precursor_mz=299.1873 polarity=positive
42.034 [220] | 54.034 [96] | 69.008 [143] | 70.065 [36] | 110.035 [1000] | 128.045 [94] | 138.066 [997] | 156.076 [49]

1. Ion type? [M+H]+
2. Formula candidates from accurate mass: C14H23FN4O2 (-1.6 ppm), C17H22N4O (+2.2 ppm), C9H26N6O3S (+4.4 ppm); 8 CHNOPSFCl formulas within 5 ppm
3. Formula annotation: C17H22N4O
4. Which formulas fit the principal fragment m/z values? 138.066 C6H8N3O+, 110.035 C4H4N3O+, 70.065 C4H8N+, 54.034 C3H4N+, 42.034 C2H4N+
5. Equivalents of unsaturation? 9
6. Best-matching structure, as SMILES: CCn1nc(C)c(C(=O)N2CCCCCc3ccccc32)n1
7. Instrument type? Orbitrap ID-X
8. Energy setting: 60% (normalized)
